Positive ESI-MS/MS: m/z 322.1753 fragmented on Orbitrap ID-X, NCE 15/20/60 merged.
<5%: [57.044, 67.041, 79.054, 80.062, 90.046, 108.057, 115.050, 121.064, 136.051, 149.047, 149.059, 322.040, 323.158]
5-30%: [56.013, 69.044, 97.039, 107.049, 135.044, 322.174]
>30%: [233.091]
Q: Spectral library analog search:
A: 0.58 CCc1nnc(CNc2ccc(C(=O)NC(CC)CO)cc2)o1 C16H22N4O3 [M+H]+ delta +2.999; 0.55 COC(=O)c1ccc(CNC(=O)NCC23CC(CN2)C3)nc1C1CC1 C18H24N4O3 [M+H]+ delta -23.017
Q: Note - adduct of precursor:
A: [M+H]+
Q: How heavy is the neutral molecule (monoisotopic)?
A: 321.1689
Q: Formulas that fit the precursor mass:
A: C11H24ClN7O2 (+0.1 ppm), C17H24FN3S (+1.6 ppm), C16H23N3O4 (-2.6 ppm), C16H26ClF2NO (+2.9 ppm), C7H22F3N9S (+2.9 ppm); 12 CHNOPSFCl formulas within 5 ppm
Q: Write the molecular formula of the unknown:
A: C16H23N3O4
Q: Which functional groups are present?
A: alcohol, methoxy, secondary amine, benzene ring
Q: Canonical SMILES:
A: COc1cc(CNC(C)(C)CO)ccc1OCc1nc(C)no1
